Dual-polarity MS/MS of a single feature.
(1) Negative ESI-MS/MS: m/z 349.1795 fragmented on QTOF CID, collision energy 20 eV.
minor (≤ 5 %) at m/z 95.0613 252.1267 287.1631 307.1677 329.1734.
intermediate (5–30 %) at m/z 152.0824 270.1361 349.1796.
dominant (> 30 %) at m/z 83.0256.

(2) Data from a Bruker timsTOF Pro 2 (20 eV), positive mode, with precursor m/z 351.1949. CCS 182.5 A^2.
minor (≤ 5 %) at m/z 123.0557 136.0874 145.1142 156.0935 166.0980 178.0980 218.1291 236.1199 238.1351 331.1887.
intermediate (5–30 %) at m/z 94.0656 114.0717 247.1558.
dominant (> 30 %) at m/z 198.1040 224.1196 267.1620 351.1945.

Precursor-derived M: 350.1868 from 349.1795 as [M-H]-; 350.1876 from 351.1949 as [M+H]+.
- What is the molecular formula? C16H23FN6O2
- What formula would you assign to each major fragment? from the [M-H]- precursor, 287.1631 C14H19N6O-, 152.0824 C7H10N3O-, 83.0256 C3H3N2O-
- SMILES: CCc1cc(C(=O)N(C)CC2CC(F)CN2Cc2noc(C)n2)[nH]n1
